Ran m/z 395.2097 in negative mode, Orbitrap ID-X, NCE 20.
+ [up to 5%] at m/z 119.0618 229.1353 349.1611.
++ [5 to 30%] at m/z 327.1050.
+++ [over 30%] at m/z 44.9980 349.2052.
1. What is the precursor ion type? [M+HCOO]-
2. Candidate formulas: C18H35FOS2 (+0.5 ppm), C13H28ClFN8 (+1.6 ppm), C21H26N4O (+2.4 ppm), C21H34S2 (+3.7 ppm), C13H30N6O3S (+4.2 ppm); 14 CHNOPSFCl formulas within 5 ppm
3. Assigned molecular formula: C21H26N4O
4. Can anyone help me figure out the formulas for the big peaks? 349.2052 C21H25N4O-; 119.0618 C7H7N2-
5. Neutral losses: CH2O2 (formic acid from the adduct) to 349.2052
6. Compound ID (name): 1-(4,5,6,7-tetrahydro-1H-1,3-benzodiazol-5-yl)-3-{tricyclo[8.2.1.0,3,8]trideca-3,5,7-trien-13-yl}urea
7. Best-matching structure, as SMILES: O=C(NC1CCc2nc[nH]c2C1)NC1C2CCC1Cc1ccccc1C2
